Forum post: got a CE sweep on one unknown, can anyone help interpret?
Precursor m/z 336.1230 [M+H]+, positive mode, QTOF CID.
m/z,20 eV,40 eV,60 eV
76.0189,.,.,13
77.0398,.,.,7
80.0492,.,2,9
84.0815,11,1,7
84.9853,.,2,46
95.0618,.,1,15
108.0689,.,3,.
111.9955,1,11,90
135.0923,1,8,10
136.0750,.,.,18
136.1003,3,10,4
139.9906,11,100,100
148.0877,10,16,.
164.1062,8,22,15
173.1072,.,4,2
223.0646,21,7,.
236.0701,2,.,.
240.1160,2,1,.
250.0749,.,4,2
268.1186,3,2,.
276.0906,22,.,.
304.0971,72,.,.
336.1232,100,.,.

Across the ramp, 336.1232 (C15H19ClN5O2+) is the base peak at the low end and 139.9906 (C6H3ClNO+) at the high end.
1. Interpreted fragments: 304.0971 C14H15ClN5O+, 223.0646 C11H12ClN2O+, 148.0877 C8H10N3+, 139.9906 C6H3ClNO+, 111.9955 C5H3ClN+, 84.0815 C5H10N+, 76.0189 C5H2N+
2. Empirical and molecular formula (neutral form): C15H18ClN5O2
3. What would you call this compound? 3-chloro-4-{2-[3-(methoxymethyl)-1H-1,2,4-triazol-5-yl]piperidine-1-carbonyl}pyridine
4. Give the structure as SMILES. c1(C(=O)N2CCCCC2c2nc(COC)n[nH]2)ccncc1Cl
